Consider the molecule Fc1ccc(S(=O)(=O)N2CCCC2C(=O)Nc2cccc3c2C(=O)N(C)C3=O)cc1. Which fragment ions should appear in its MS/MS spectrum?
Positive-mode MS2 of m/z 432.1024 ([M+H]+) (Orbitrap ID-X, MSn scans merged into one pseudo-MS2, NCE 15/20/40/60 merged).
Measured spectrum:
74.0150|0.08  75.0228|0.28  95.0291|0.13  113.0396|0.55  123.0352|1.00  158.9910|0.88  228.0489|0.69
